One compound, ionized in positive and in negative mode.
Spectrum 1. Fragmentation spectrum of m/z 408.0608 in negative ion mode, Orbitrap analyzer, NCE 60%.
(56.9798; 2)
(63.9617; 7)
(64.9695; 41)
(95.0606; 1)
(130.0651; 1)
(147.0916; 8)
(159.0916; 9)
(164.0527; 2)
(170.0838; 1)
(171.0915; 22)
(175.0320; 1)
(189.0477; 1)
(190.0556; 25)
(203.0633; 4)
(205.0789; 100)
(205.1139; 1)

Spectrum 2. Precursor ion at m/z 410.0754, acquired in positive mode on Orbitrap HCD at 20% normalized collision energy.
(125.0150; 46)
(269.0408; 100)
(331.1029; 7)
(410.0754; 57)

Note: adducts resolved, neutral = 409.0681 from 408.0608 as [M-H]-; 409.0681 from 410.0754 as [M+H]+.
Question: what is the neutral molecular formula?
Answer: C18H20ClN3O2S2
Question: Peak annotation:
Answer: from the [M-H]- precursor, 64.9695 HO2S-, 63.9617 O2S-
Question: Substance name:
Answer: N-[(4-CHLOROPHENYL)METHYL]-4-(3,4-DIMETHYL-1H-PYRAZOL-5-YL)-2,5-DIMETHYLTHIOPHENE-3-SULFONAMIDE
Question: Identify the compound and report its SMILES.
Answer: Cc1[nH]nc(-c2c(C)sc(C)c2S(=O)(=O)NCc2ccc(Cl)cc2)c1C
